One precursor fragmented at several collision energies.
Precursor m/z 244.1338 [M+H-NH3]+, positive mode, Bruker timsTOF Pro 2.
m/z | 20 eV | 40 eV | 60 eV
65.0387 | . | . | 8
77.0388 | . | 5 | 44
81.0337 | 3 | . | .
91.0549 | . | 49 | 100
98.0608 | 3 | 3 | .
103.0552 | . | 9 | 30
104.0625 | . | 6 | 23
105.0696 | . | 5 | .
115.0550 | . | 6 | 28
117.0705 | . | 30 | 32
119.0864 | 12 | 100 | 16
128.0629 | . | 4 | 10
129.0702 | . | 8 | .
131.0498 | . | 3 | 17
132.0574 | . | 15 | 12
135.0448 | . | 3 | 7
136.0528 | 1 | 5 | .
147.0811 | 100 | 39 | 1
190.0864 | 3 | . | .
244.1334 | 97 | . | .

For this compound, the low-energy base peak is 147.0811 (C10H11O+) and the high-energy base peak is 91.0549 (C7H7+).
Fragments: 147.0811 C10H11O+; 132.0574 C9H8O+; 131.0498 C9H7O+; 119.0864 C9H11+; 117.0705 C9H9+; 115.0550 C9H7+; 104.0625 C8H8+; 103.0552 C8H7+
Formula: C15H20N2O2
Smiles: Cc1cccc2c1CC(NC(=O)C1CC(N)C1)CO2
